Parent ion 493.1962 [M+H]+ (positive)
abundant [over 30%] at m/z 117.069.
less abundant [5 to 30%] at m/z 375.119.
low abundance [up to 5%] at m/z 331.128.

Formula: C27H28N2O7
Name: cilnidipine
Smiles: COCCOC(=O)C1=C(C)NC(C)=C(C(=O)OCC=Cc2ccccc2)C1c1cccc([N+](=O)[O-])c1
Instrument: Orbitrap ID-X
Collision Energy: NCE 15
